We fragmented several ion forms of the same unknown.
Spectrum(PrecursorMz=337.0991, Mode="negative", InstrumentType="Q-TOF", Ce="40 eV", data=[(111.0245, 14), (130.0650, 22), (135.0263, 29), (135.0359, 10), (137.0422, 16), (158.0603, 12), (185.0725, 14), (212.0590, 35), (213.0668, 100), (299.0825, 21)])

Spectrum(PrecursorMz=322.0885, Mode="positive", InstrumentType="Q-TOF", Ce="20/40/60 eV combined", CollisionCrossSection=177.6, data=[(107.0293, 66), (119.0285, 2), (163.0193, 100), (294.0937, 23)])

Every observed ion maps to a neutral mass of 338.1064 from 337.0991 as [M-H]-, 338.1078 from 322.0885 as [M+H-NH3]+.
Question: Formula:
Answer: C19H15FN2O3
Question: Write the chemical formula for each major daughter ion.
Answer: from the [M-H]- precursor, 299.0825 C19H11N2O2-, 213.0668 C12H9N2O2-, 212.0590 C12H8N2O2-, 135.0263 C8H4FO-, 130.0650 C9H8N-
Question: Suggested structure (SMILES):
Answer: NC(=O)C1Cc2ccccc2CN1C(=O)c1cc2cc(F)ccc2o1
